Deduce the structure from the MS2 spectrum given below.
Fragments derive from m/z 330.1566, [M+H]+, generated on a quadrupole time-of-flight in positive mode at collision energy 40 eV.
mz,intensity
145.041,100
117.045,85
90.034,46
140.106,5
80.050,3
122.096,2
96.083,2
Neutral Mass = 329.1488
Precursor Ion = C16H20N5O3+
Fragments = 140.106 C8H14NO+; 90.034 C6H4N+; 80.050 C5H6N+
Formula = C16H19N5O3
Rdbe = 10
Groups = carboxylic acid, amide, benzene ring, piperidine
Smiles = O=C(O)CCC1CCCCN1C(=O)c1cccc(-n2cnnn2)c1
Name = 3-{1-[3-(1H-1,2,3,4-tetrazol-1-yl)benzoyl]piperidin-2-yl}propanoic acid
